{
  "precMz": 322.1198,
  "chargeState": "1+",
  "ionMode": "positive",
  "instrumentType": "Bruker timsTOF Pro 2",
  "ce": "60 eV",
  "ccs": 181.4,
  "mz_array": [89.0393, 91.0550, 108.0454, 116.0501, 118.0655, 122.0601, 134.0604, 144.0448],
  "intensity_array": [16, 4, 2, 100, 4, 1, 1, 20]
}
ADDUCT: [M+H]+
CANDIDATE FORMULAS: C13H18F3N3OS (+0.8 ppm), C18H15N3O3 (+3.7 ppm), C10H20ClN7OS (-4.2 ppm), C13H13F2N7O (-7.6 ppm), C10H22F3N3OS2 (-9.7 ppm); 52 CHNOPSFCl formulas within 10 ppm
FORMULA: C18H15N3O3
FRAGMENTS: 144.0448 C9H6NO+; 118.0655 C8H8N+; 116.0501 C8H6N+; 91.0550 C7H7+; 89.0393 C7H5+
SMILES: CN1C(=O)COc2ccc(NC(=O)c3ccc4[nH]ccc4c3)cc21
NAME: N-(4-methyl-3-oxo-3,4-dihydro-2H-1,4-benzoxazin-6-yl)-1H-indole-5-carboxamide
